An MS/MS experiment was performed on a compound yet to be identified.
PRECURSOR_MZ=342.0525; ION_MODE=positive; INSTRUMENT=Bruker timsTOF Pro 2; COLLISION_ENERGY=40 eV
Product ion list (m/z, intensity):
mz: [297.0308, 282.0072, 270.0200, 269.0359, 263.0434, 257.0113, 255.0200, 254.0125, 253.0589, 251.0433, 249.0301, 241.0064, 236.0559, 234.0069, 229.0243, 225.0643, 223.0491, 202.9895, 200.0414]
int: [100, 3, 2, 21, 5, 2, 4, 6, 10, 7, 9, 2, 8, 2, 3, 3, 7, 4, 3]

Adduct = [M+H]+
Formula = C14H10F3N3O2S
Groups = amide, nitrile, thioether, pyridine, furan, trifluoromethyl
Name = 2-{[3-cyano-6-(5-methylfuran-2-yl)-4-(trifluoromethyl)pyridin-2-yl]sulfanyl}acetamide
Smiles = Cc1ccc(-c2cc(C(F)(F)F)c(C#N)c(SCC(N)=O)n2)o1
